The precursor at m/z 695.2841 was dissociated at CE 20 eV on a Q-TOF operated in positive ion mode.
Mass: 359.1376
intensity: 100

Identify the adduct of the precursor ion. [2M+Na]+
What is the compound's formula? C17H21FN2O4
